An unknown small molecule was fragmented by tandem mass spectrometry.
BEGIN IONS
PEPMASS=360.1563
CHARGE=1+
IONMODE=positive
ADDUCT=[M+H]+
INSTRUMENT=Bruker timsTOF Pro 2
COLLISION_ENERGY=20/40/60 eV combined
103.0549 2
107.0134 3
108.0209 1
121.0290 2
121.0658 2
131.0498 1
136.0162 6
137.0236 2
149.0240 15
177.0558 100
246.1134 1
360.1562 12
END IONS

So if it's [M+H]+, the molecule itself is 360.1563 - 1.0073 = 359.1490 Da.
Within 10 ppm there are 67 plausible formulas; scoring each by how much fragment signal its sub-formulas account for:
C11H21N9O3S +0.6 ppm, 100%
C15H22FN3O6 -0.7 ppm, 100%
C18H21N3O5 +2.5 ppm, 100%
C16H18FN7O2 -4.4 ppm, 100%
Fragment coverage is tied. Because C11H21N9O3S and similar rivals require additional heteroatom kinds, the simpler C18H21N3O5 is chosen (+2.5 ppm; RDBE 10).
Fragment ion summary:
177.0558 C10H9O3+, loss of C8H13N3O2
149.0240 C8H5O3+, loss of C10H17N3O2
107.0134 C6H3O2+, loss of C12H19N3O3
Substructures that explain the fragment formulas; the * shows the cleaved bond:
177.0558 *C(=O)c1cccc2c1OCCCO2
The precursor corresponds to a C18H21N3O5 species with structure Cn1cc(OC2COCC2NC(=O)c2cccc3c2OCCCO3)cn1.
